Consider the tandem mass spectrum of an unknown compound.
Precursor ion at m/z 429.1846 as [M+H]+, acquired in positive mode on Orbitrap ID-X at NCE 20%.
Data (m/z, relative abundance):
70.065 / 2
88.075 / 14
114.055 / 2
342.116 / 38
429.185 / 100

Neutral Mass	428.1772
Precursor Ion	C21H23F2N6O2+
Fragments	342.116 C17H14F2N5O+; 88.075 C4H10NO+
Diagnostic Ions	70.065 = pyrrolinium (proline/pyrrolidine immonium)
Formula	C21H22F2N6O2
Rdbe	13
Class	Organoheterocyclic compounds > Pyrrolidines > Phenylpyrrolidines
Groups	alcohol, urea, benzene ring, pyrrolidine, pyrazole, pyrimidine, aryl fluoride
Smiles	O=C(Nc1cnn2ccc(N3CCCC3c3cc(F)ccc3F)nc12)N1CCC(O)C1
Name	Larotrectinib
